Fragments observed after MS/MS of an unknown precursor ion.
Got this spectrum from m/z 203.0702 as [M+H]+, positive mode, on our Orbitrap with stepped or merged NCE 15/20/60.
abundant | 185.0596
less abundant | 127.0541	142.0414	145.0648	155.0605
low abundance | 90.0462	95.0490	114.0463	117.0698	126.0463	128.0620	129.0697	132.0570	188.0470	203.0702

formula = C12H10O3
smiles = COc1cc2ccccc2cc1C(=O)O
name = 3-Methoxy-2-naphthoic acid
